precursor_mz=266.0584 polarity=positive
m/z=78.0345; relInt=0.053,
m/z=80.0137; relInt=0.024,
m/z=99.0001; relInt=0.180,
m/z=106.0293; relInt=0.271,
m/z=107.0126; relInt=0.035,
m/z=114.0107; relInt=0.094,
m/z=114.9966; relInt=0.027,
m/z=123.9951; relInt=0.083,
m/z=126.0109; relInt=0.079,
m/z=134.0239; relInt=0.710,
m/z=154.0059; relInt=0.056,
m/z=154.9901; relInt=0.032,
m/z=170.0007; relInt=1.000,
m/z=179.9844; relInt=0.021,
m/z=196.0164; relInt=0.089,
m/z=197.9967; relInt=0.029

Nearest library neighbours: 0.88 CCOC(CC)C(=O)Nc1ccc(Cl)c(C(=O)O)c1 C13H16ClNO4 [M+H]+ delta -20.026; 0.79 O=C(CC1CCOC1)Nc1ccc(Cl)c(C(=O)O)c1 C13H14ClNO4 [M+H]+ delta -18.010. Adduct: [M+H-CH3OH]+. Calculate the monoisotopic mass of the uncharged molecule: 297.0768. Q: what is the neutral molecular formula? C14H16ClNO4. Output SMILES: COC1(CC(=O)Nc2ccc(Cl)c(C(=O)O)c2)CCC1. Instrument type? Bruker timsTOF Pro 2. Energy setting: 40 eV. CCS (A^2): 173.0.
